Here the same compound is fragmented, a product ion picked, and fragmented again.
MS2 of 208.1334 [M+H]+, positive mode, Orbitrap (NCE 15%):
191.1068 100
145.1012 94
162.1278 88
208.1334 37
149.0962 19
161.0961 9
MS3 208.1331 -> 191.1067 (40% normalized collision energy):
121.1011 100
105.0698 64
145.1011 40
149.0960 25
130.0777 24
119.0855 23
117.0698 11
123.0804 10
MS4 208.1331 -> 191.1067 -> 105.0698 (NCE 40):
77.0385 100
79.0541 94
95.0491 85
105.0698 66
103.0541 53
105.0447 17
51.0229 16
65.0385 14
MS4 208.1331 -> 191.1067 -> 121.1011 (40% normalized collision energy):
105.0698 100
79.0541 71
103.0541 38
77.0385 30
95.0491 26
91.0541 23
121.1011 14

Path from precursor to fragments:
C12H18NO2+ -(H3N)-> C12H15O2+ -(C4H6O2)-> C8H9+
C12H18NO2+ -(H3N)-> C12H15O2+ -(C3H2O2)-> C9H13+
formula: C12H17NO2
class: Organic acids and derivatives > Carboxylic acids and derivatives
np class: Amino acids and Peptides / Small peptides / Aminoacids
smiles: Cc1cc(C)c(CC(N)C(=O)O)c(C)c1
name: 2-Amino-3-(2,4,6-trimethylphenyl)propanoic acid
